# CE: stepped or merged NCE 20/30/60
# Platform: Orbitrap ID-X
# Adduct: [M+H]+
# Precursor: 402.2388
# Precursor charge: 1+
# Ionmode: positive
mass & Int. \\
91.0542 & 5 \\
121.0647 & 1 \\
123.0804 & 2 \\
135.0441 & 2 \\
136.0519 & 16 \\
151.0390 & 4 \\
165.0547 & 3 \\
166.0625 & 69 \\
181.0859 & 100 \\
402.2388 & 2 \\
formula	C22H31N3O4
smiles	c1cc(C)n(CC(=O)N2CCN(Cc3ccc(OC)c(OC)c3OC)CC2)c1C
